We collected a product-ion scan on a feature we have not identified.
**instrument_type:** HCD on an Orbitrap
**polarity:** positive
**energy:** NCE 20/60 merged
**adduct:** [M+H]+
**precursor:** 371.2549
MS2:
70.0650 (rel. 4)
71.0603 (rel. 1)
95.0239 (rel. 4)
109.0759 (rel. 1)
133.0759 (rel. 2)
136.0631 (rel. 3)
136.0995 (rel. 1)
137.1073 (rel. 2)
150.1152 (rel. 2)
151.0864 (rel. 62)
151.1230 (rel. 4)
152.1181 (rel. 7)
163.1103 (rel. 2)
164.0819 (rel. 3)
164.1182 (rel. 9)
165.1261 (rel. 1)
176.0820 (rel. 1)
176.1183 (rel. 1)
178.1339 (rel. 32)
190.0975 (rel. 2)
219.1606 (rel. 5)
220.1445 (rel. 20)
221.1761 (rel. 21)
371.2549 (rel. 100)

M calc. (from [M+H]+): 371.2549 - 1.0073 = 370.2476 Da
The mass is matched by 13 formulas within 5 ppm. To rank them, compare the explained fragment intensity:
C20H30N6O -1.3 ppm, 100%
C17H31FN6O2 -4.4 ppm, 99%
C12H32ClFN10 -2.1 ppm, 56%
Coverage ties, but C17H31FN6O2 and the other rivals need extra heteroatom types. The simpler C20H30N6O is right (-1.3 ppm; RDBE 9).
Proposed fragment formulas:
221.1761 C12H21N4+, loss of C8H10N2O
220.1445 C12H18N3O+, loss of C8H13N3
219.1606 C12H19N4+, loss of C8H12N2O
178.1339 C10H16N3+, loss of C10H15N3O
164.1182 C9H14N3+, loss of C11H17N3O
152.1181 C8H14N3+, loss of C12H17N3O
151.0864 C8H11N2O+, loss of C12H20N4
Formula C20H30N6O - structure C1CN(C(=O)c2cn[nH]c2C(C)(C)C)CCN1c1cc(C)nc(C(C)C)n1.
